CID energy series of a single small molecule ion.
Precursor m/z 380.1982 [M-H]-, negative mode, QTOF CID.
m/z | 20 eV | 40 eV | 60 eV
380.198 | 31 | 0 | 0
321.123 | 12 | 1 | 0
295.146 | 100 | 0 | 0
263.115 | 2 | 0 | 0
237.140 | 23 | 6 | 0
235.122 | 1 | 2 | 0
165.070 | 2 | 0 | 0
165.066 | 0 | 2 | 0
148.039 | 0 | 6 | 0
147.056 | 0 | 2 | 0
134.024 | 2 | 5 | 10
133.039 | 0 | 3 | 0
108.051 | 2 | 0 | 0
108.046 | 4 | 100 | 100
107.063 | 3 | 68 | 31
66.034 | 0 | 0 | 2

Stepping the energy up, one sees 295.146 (C18H19N2O2-) lose its lead to 108.046 (C6H6NO-).
Formula	C22H27N3O3
Smiles	CCCNC(=O)Nc1cccc(OCC(=O)NC2CCCc3ccccc32)c1
